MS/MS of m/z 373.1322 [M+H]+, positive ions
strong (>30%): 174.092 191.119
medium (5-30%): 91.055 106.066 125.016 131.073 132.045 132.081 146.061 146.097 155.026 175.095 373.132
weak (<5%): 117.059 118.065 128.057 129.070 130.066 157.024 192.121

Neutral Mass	372.1241
Formula	C20H21ClN2O3
Fragments	191.119 C11H15N2O+; 174.092 C11H12NO+; 146.097 C10H12N+; 146.061 C9H8NO+; 132.045 C8H6NO+
Diagnostic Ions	125.016 = chlorobenzyl; 91.055 = benzyl/tropylium
Smiles	COc1ccc(Cl)cc1CC(=O)NCc1cccc(NC(=O)C2CC2)c1
Instrument	Bruker timsTOF Pro 2
Collision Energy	20/40/60 eV combined
Ccs	185.4
